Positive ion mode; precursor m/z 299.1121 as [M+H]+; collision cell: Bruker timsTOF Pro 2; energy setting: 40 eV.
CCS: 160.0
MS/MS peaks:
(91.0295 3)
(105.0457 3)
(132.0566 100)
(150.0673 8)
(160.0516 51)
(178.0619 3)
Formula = C13H13F3N4O
Smiles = c12ncn(C)c1nccc2C(=O)N(C)C1(C(F)(F)F)CC1
